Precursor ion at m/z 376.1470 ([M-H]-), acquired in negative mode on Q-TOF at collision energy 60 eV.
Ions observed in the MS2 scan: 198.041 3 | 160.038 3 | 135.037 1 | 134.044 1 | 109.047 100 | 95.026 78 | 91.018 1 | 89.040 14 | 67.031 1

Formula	C22H20FN3O2
Groups	amide, benzene ring, aryl fluoride
Smiles	O=C(NC1(Cc2cccc(F)c2)CCC1)c1cccc(Oc2cnccn2)c1
